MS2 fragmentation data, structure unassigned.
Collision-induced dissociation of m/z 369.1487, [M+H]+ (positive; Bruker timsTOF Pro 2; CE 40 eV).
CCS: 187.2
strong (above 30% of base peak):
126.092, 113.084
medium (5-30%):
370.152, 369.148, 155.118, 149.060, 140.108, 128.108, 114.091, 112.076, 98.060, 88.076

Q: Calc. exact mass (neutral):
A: 368.1406
Q: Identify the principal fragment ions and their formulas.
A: 126.092 C7H12NO+, 113.084 C6H11NO+, 98.060 C5H8NO+
Q: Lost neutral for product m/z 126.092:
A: C10H13NO4S
Q: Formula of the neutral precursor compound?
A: C17H24N2O5S
Q: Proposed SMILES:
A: Cc1cc(C)c(S(=O)(=O)N2CCC3OCCN(C)C3C2)cc1C(=O)O
